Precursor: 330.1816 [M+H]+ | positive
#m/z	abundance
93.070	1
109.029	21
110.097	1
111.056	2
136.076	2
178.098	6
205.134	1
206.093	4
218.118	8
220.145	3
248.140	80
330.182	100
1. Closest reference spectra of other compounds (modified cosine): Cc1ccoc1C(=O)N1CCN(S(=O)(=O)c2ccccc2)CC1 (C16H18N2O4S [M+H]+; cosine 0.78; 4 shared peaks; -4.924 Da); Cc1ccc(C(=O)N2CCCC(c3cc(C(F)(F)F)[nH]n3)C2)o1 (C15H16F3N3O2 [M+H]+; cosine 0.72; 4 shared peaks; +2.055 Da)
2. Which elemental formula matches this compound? C18H23N3O3
3. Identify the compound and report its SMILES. CC(C)c1noc(C23CCCC2CN(C(=O)c2occc2C)C3)n1
4. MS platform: Bruker timsTOF Pro 2
5. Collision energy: 20 eV
6. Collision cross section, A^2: 175.0
